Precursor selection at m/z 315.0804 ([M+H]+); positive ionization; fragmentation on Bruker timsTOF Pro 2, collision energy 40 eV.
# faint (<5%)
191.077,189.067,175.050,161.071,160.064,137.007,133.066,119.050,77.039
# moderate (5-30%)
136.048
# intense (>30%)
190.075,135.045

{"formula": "C16H14N2O3S", "smiles": "COc1ccccc1-c1nnc(CSc2ccccc2O)o1"}
